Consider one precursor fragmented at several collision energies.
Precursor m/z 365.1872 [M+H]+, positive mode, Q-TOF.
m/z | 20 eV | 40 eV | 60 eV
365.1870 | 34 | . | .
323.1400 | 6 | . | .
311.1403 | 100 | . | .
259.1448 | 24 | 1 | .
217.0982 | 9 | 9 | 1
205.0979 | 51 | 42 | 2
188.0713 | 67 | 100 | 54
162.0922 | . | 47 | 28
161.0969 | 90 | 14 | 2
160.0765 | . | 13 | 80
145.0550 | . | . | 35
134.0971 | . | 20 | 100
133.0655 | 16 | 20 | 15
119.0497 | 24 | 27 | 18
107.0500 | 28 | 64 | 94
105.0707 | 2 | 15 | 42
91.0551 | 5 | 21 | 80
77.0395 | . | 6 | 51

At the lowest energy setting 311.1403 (C18H19N2O3+) is the base peak; at the highest, 134.0971 (C9H12N+) is.
{"fragments": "311.1403 C18H19N2O3+, 205.0979 C11H13N2O2+, 188.0713 C11H10NO2+, 162.0922 C10H12NO+, 161.0969 C11H13O+, 160.0765 C10H10NO+, 145.0550 C9H7NO+, 134.0971 C9H12N+", "formula": "C22H24N2O3", "smiles": "CC1(C)C(=O)Nc2cc(C(=O)NCc3ccccc3OCC3CC3)ccc21"}
